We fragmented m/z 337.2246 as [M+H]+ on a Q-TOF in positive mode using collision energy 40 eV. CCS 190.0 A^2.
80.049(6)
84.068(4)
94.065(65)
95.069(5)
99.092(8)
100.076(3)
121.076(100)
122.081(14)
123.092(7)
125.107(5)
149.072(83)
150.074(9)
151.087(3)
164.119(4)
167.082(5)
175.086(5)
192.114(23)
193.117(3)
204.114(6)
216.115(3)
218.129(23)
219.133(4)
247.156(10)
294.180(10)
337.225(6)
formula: C17H28N4O3
rdbe: 6
groups: amide; alcohol; tertiary amine; pyridine; piperazine
smiles: CCOCC(O)CN1CCN(C(=O)c2ccnc(N(C)C)c2)CC1
